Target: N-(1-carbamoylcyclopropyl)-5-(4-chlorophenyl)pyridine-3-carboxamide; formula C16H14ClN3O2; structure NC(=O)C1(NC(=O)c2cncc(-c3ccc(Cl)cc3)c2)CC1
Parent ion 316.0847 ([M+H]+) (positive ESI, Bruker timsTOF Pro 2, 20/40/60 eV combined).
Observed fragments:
High (>30%)	154.0655 [C11H8N+], 189.0344, 243.0326 [C13H8ClN2O+], 271.0637 [C15H12ClN2O+], 299.0588 [C16H12ClN2O2+]
Mid (5-30%)	127.0544, 153.0576 [C11H7N+], 188.0266 [C11H7ClN+], 215.0379 [C12H8ClN2+], 216.0215 [C12H7ClNO+], 316.0852 [C16H15ClN3O2+]
Low (<5%)	126.0468, 152.0500 [C11H6N+], 161.0161, 193.0892, 218.0379 [C12H9ClNO+], 228.0530
